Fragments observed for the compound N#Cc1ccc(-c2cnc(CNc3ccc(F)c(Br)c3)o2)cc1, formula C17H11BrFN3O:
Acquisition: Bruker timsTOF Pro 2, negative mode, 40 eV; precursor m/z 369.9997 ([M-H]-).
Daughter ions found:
[78.920|100 Br-, 196.052|45 C11H6N3O-, 211.952|32, 102.035|24 C7H4N-, 262.078|15 C16H9FN3-, 140.037|15 C9H4N2-, 159.036|15 C9H4FN2-, 127.029|11]
CCS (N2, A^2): 181.4
